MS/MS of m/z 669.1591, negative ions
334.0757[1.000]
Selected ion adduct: [2M-H]-. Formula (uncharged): C16H17NO5S. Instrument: Bruker timsTOF Pro 2. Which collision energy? 20 eV. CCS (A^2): 237.0.
